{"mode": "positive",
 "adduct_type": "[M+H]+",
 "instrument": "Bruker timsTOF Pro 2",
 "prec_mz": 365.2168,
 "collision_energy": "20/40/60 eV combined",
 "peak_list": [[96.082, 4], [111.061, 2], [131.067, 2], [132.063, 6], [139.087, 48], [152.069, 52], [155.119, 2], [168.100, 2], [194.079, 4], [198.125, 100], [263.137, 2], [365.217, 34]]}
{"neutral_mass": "364.2086", "precursor_ion": "C16H28F3N4O2+", "fragments": "198.125 C9H16N3O2+, 152.069 C6H9F3N+, 132.063 C6H8F2N+", "formula": "C16H27F3N4O2", "rdbe": "4", "groups": "amide; tertiary amine; urea; piperidine; pyrrolidine; trifluoromethyl", "smiles": "CNC(=O)CN1CCC(NC(=O)N2CCC(C(F)(F)F)C2(C)C)CC1", "name": "2,2-dimethyl-N-{1-[(methylcarbamoyl)methyl]piperidin-4-yl}-3-(trifluoromethyl)pyrrolidine-1-carboxamide"}
